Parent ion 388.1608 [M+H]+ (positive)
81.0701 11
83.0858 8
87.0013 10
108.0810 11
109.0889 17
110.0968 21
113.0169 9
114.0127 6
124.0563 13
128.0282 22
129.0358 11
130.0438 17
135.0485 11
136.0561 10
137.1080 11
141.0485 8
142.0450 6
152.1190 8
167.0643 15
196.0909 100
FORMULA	C19H22FN5OS
PRECURSOR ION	C19H23FN5OS+
SMILES	N#CCCN(C(=O)CSc1nnc(CC2CCCC2)[nH]1)c1ccc(F)cc1
INSTRUMENT	Bruker timsTOF Pro 2
COLLISION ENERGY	60 eV
CCS	192.1
